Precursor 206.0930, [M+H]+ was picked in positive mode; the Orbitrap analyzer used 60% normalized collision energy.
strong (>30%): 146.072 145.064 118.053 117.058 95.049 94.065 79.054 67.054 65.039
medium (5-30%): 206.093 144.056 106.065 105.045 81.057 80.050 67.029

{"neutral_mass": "205.0851", "precursor_ion": "C10H12N3O2+", "fragments": "146.072 C8H8N3+; 144.056 C8H6N3+", "formula": "C10H11N3O2", "rdbe": "7", "groups": "carboxylic acid; pyrazole; pyrimidine", "smiles": "CC(C)c1ccnc2cc(C(=O)O)nn12"}
